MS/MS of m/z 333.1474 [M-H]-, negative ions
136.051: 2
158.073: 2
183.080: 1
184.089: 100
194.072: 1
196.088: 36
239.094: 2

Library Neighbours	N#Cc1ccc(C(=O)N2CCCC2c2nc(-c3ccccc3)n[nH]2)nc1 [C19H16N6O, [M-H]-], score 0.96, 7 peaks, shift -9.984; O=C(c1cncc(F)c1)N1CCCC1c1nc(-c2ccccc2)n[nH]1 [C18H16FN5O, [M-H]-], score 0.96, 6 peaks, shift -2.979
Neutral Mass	334.1542
Formula	C18H18N6O
Smiles	Cc1nnccc1C(=O)N1CCCC1c1nc(-c2ccccc2)n[nH]1
Instrument	Bruker timsTOF Pro 2
Collision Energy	40 eV
Ccs	181.4
